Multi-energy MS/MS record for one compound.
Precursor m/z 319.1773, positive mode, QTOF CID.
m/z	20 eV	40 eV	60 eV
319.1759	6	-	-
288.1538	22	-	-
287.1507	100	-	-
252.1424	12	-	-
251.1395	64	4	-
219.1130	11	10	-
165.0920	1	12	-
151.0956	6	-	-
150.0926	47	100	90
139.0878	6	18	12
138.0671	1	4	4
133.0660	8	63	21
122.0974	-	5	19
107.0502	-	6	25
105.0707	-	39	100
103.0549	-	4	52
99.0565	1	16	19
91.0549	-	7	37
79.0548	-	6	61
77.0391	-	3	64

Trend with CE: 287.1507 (C15H19N4O2+) dominant early, 105.0707 (C8H9+) dominant late.
ADDUCT	[M+H]+
FORMULA	C16H22N4O3
SMILES	COCc1ccc(C2CCCN2C(=O)NCCn2ccnc2)o1
